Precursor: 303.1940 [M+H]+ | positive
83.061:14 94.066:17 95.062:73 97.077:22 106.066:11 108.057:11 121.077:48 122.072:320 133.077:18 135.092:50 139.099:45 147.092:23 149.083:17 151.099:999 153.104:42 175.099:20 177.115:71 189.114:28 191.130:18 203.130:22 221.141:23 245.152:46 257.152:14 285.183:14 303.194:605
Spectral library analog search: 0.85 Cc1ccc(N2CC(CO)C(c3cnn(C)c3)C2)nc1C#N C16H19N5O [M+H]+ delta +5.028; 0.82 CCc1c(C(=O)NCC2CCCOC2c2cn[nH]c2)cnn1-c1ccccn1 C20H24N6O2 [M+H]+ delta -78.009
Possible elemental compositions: C7H24ClFN10 (+3.1 ppm), C15H22N6O (+4.0 ppm), C19H26O3 (-4.9 ppm), C12H26N6OS (-7.1 ppm), C10H22F4N6 (+8.3 ppm); 16 CHNOPSFCl formulas within 10 ppm
Which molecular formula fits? C15H22N6O
Major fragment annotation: 245.152 C12H17N6+, 177.115 C9H13N4+, 151.099 C7H11N4+, 139.099 C6H11N4+, 135.092 C8H11N2+, 122.072 C6H8N3+, 121.077 C7H9N2+, 95.062 C5H7N2+
double_bond_equivalents: 8
Compound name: [(3S,4R)-1-[2-(dimethylamino)pyrimidin-4-yl]-4-(1-methyl-1H-pyrazol-4-yl)pyrrolidin-3-yl]methanol
Enter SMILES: CN(C)c1nccc(N2CC(CO)C(c3cnn(C)c3)C2)n1
Which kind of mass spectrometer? Bruker timsTOF Pro 2
Which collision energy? 40 eV
CCS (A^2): 177.4
